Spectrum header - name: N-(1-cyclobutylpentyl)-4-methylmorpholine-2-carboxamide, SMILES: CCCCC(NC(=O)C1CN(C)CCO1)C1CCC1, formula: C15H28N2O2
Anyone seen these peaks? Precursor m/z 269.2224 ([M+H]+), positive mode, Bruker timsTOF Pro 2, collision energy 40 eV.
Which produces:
69.070:7[C5H9+] 70.065:15[C4H8N+] 72.081:7[C4H10N+] 83.085:6[C6H11+] 100.076:100[C5H10NO+] 145.098:4[C6H13N2O2+]
